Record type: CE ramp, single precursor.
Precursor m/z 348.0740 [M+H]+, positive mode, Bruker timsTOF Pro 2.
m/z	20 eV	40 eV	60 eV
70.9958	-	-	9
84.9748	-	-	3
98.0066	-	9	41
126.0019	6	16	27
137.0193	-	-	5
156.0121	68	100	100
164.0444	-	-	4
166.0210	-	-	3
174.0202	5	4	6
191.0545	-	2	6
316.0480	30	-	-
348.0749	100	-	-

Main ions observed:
316.0480 C11H9F3N5OS+
What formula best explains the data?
C12H12F3N5O2S
Write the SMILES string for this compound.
C1c2nnc(C(F)(F)F)n2CCN1C(=O)c1csc(COC)n1
